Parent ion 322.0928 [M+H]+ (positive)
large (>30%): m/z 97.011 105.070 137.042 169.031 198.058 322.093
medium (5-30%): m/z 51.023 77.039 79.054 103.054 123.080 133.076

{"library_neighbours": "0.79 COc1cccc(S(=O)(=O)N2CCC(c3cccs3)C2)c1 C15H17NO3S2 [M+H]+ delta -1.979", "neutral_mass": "321.0857", "formula": "C16H19NO2S2", "fragments": "137.042 C8H9S+; 105.070 C8H9+; 97.011 C5H5S+", "groups": "sulfonamide, benzene ring, pyrrolidine, thiophene", "smiles": "Cc1ccc(C)c(S(=O)(=O)N2CCC(c3cccs3)C2)c1", "instrument": "Orbitrap ID-X, MSn scans merged into one pseudo-MS2", "collision_energy": "stepped or merged NCE 20/30/40/60"}
